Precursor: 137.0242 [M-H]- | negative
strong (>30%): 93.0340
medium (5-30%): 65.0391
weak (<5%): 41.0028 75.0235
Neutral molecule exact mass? 138.0317. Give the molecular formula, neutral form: C7H6O3. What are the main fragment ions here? 93.0340 C6H5O-; 65.0391 C5H5-. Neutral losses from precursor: CO2 (carbon dioxide) to 93.0340. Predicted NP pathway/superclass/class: Shikimates and Phenylpropanoids / Phenolic acids (C6-C1). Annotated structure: O=C(O)c1ccccc1O. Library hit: salicylic acid. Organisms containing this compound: Nicotiana tabacum, Filipendula ulmaria, Vitis vinifera, Vicia faba and others. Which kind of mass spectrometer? Orbitrap ID-X. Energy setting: NCE 60.
